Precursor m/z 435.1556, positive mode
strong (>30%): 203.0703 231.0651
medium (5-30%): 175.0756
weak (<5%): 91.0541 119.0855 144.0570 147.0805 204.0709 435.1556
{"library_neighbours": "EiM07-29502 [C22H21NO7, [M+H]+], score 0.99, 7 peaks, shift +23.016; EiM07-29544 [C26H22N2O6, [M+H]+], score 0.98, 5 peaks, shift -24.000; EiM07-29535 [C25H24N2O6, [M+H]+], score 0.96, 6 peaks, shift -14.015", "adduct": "[M+H]+", "formula": "C24H22N2O6", "precursor_ion": "C24H23N2O6+", "fragments": "231.0651 C13H11O4+; 203.0703 C12H11O3+; 175.0756 C11H11O2+", "rdbe": "15", "class": "Carboxylic acids and derivatives", "groups": "carboxylic acid; amide; phenol; benzene ring; indole", "smiles": "Cc1cc(O)c2c(C)c(CC(=O)NC(Cc3c[nH]c4ccccc34)C(=O)O)c(=O)oc2c1", "instrument": "Orbitrap ID-X", "collision_energy": "stepped or merged NCE 15/20/60"}
